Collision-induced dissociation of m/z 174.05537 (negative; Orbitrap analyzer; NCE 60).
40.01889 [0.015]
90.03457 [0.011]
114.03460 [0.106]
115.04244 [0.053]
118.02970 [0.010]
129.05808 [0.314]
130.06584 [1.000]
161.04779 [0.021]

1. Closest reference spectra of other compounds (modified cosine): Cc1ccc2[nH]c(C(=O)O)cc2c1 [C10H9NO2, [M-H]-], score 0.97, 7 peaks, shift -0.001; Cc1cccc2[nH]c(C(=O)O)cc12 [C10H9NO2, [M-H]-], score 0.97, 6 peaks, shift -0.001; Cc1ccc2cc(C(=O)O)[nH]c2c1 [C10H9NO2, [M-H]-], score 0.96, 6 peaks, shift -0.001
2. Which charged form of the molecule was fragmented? [M-H]-
3. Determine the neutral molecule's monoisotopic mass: 175.0633
4. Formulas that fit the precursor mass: C5H10ClN5 (+1.0 ppm), C5H9F4NO (+3.5 ppm), C10H9NO2 (-3.9 ppm)
5. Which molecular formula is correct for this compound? C10H9NO2
6. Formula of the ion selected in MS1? C10H8NO2-
7. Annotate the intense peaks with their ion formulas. 130.06584 C9H8N-, 129.05808 C9H7N-, 115.04244 C8H5N-, 114.03460 C8H4N-
8. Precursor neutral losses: CO2 (carbon dioxide) to 130.06584
9. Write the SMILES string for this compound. c1ccc2cc(C(=O)O)[nH]c2c1C
